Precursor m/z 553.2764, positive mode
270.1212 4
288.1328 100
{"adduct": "[2M+Na]+", "neutral_mass": "265.1426", "formula": "C13H19N3O3", "fragments": "288.1328 C13H19N3NaO3+, 270.1212 C13H17N3NaO2+", "instrument": "Bruker timsTOF Pro 2", "collision_energy": "40 eV", "ccs": "227.8"}
